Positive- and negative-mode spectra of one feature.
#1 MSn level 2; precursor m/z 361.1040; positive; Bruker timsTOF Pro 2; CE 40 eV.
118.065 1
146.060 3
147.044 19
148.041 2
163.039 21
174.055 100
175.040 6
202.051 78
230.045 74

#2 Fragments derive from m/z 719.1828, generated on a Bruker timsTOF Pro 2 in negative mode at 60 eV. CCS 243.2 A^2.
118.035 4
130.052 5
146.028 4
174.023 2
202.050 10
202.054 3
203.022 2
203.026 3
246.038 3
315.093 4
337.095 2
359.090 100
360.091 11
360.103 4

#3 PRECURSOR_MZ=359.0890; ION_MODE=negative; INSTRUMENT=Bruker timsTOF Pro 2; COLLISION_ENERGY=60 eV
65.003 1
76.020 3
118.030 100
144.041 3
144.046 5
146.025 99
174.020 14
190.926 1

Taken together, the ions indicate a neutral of 360.0967 from 361.1040 as [M+H]+, 360.0950 from 719.1828 as [2M-H]-, 360.0963 from 359.0890 as [M-H]-.
Chemical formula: C17H16N2O7. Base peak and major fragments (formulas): from the [2M-H]- precursor, 359.090 C17H15N2O7-, 202.050 C11H8NO3-, 130.052 C5H8NO3-. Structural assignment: O=C(O)C1CN(C(=O)c2ncoc2-c2ccc3c(c2)OCCO3)CCO1.
